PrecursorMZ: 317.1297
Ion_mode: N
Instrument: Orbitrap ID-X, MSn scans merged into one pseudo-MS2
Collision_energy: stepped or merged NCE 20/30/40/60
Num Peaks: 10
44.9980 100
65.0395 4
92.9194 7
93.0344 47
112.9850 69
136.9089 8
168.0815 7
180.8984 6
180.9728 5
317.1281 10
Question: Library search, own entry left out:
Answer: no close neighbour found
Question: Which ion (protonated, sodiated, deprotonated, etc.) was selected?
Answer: [M-H]-
Question: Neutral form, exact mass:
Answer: 318.1368
Question: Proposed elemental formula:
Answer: C20H18N2O2
Question: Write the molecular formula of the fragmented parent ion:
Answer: C20H17N2O2-
Question: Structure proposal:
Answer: COc1ccc(C(=O)NN(c2ccccc2)c2ccccc2)cc1
